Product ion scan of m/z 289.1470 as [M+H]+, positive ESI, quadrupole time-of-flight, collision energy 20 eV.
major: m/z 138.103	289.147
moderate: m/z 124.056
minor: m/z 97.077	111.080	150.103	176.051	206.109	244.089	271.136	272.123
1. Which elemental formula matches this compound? C15H17FN4O
2. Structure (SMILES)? CCn1cc(NC2CCN(c3ccccc3F)C2=O)cn1
3. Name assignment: 3-[(1-ethyl-1H-pyrazol-4-yl)amino]-1-(2-fluorophenyl)pyrrolidin-2-one
